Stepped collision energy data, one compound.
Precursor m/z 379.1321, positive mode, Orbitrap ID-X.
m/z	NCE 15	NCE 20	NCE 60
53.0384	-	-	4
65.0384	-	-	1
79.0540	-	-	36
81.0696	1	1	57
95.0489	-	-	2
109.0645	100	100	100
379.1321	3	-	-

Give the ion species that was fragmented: [M+H]+
Annotated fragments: 109.0645 C7H9O+, 81.0696 C6H9+, 79.0540 C6H7+
Anyone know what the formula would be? C18H22N2O5S
Structure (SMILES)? CC1=C(C(=O)N2CCN(S(=O)(=O)c3ccc(C(=O)O)cc3)CC2)CCC1
